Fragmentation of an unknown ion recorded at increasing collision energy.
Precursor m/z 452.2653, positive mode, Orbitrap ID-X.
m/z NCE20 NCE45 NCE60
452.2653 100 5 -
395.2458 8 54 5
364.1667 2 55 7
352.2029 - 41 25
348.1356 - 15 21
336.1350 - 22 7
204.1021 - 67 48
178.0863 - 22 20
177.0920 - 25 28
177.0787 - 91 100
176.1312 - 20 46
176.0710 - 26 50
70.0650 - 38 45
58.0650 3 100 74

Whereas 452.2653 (C25H34N5O3+) is the most intense fragment under gentle conditions, 177.0787 (C10H11NO2+) prevails under harsh ones.
State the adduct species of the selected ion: [M+H]+. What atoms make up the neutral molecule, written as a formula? C25H33N5O3. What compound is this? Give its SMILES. CNC(=O)N1N=C(c2ccc(N3CCN(C)CC3)cc2)c2cc(OC)c(OC)cc2CC1C. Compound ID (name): (rac)-BAY1238097.
